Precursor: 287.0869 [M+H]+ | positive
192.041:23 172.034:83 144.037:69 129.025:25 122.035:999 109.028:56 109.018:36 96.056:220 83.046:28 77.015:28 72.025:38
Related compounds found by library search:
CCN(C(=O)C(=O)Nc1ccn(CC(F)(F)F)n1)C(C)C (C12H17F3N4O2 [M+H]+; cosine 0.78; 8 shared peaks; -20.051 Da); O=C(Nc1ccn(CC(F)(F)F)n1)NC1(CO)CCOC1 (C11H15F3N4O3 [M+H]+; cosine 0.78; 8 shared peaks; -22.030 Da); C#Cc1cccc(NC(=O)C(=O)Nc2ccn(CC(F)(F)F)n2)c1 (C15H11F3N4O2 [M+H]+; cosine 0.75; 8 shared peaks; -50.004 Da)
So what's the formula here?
C10H9F3N6O
Which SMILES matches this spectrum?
O=C(Nc1cccnn1)Nc1ccn(CC(F)(F)F)n1
MS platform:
Bruker timsTOF Pro 2
Which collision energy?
60 eV
CCS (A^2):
154.8
